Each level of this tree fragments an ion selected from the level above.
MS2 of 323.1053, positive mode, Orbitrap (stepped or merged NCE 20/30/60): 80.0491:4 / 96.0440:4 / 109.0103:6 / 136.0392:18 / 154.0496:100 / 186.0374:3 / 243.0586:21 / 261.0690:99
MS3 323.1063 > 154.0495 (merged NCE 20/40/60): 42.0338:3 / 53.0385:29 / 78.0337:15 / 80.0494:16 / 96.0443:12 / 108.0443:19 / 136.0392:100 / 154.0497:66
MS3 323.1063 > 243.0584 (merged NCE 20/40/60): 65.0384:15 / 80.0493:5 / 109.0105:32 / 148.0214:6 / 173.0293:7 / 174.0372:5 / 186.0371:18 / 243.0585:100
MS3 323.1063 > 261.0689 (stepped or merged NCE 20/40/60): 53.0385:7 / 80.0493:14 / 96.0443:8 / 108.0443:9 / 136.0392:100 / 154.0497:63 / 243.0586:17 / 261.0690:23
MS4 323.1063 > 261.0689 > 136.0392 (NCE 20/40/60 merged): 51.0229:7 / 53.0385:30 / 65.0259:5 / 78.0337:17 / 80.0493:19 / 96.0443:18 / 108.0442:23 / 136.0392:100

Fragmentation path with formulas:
C15H19N2O4S+ -(C2H8O3)-> C13H11N2OS+
C15H19N2O4S+ -(C2H6O2)-> C13H13N2O2S+ -(C6H7NS)-> C7H6NO2+
Which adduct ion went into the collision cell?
[M+H]+
Which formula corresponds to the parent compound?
C15H18N2O4S
Elucidated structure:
Cn1cccc(C(=O)NCC(OCCO)c2cccs2)c1=O
